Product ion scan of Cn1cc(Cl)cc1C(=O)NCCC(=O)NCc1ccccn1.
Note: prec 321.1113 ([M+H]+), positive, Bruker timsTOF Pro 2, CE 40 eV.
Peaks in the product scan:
|peak_mz|Int.|
|---|---|
|87.000|21|
|92.050|175|
|109.076|151|
|114.011|57|
|128.026|22|
|142.006|1000|
|145.076|28|
